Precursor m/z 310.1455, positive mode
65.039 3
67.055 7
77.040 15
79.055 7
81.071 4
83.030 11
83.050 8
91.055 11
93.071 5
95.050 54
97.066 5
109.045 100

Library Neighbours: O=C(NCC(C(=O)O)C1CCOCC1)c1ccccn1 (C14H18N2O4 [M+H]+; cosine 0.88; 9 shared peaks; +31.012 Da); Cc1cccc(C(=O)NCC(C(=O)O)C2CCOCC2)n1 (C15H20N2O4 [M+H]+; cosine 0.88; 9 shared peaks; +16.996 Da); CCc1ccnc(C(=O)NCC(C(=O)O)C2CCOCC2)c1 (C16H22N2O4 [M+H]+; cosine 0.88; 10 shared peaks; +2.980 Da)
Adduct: [M+H]+
Formula: C16H20FNO4
Fragments: 109.045 C7H6F+; 83.050 C5H7O+; 67.055 C5H7+
Diagnostic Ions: 109.045 = fluorobenzyl
Groups: carboxylic acid, amide, benzene ring, aryl fluoride
Smiles: O=C(Cc1ccccc1F)NCC(C(=O)O)C1CCOCC1
Instrument: Bruker timsTOF Pro 2
Collision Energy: 60 eV
Ccs: 167.5
